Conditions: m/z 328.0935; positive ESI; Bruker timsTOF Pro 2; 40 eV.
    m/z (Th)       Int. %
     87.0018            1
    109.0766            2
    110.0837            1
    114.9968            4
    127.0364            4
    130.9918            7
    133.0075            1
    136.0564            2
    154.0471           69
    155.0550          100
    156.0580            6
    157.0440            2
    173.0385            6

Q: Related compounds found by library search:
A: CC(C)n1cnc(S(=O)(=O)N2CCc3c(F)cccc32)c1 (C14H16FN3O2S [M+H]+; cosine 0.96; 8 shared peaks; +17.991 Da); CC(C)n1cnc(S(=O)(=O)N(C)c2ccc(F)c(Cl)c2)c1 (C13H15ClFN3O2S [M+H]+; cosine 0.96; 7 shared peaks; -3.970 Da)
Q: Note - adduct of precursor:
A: [M+H]+
Q: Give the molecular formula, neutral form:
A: C14H15F2N3O2S
Q: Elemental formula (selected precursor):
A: C14H16F2N3O2S+
Q: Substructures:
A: aniline nitrogen; sulfonamide; benzene ring; imidazole; aryl fluoride
Q: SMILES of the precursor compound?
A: c12cc(F)cc(F)c1CCN2S(=O)(=O)c1cn(C(C)C)cn1
Q: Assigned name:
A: 4,6-difluoro-1-{[1-(propan-2-yl)-1H-imidazol-4-yl]sulfonyl}-2,3-dihydro-1H-indole
